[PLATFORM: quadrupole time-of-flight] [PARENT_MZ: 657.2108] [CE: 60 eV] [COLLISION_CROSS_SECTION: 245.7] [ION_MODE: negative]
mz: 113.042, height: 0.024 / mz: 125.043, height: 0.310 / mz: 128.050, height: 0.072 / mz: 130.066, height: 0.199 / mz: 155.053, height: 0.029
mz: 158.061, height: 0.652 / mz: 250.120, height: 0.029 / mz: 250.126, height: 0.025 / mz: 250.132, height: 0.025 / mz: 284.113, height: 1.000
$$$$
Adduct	[2M-H]-
Formula	C18H19NO3S
Fragments	284.113 C17H18NOS-, 158.061 C10H8NO-, 130.066 C9H8N-, 128.050 C9H6N-, 125.043 C7H9S-
Smiles	CCc1sc(C(=O)N2CCC(C(=O)O)c3ccccc32)cc1C
